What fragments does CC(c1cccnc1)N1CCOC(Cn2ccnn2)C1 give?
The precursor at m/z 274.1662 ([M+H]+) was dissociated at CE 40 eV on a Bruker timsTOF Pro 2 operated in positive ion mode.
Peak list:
INTENSE (> 30 %):
106.0659 [C7H8N+]
MODERATE (5–30 %):
78.0349 [C5H4N+] 100.0764 [C5H10NO+] 108.0816 [C7H10N+]
FAINT (≤ 5 %):
77.0394 [C6H5+] 79.0547 80.0507 [C5H6N+] 93.0581 [C6H7N+]
CCS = 155.9
